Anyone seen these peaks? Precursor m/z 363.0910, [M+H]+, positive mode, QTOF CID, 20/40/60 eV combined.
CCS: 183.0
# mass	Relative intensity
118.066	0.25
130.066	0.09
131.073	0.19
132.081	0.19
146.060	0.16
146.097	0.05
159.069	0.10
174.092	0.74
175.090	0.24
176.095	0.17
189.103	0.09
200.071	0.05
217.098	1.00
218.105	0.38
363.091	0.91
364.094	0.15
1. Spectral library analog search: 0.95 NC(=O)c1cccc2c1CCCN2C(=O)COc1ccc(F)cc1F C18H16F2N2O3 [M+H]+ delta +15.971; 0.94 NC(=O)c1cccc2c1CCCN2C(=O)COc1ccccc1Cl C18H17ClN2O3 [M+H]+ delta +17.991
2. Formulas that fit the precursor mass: C10H18Cl2F2N6O2 (+0.2 ppm), C18H16ClFN2O3 (+1.0 ppm), C12H16F5N2O3P (+5.1 ppm), C10H21Cl2FN6OS (-5.9 ppm), C21H12F2N2O2 (-8.2 ppm); 129 CHNOPSFCl formulas within 10 ppm
3. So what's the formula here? C18H16ClFN2O3
4. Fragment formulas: 200.071 C12H10NO2+, 176.095 C10H12N2O+, 146.060 C9H8NO+, 131.073 C9H9N+
5. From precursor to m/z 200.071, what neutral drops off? C6H7ClFNO
6. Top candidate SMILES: NC(=O)c1cccc2c1CCCN2C(=O)COc1ccc(F)cc1Cl
7. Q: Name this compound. 1-[2-(2-chloro-4-fluorophenoxy)acetyl]-1,2,3,4-tetrahydroquinoline-5-carboxamide
